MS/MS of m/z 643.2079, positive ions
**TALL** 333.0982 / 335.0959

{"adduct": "[2M+Na]+", "formula": "C15H19ClN2O3", "instrument": "Bruker timsTOF Pro 2", "collision_energy": "40 eV", "ccs": "245.5"}
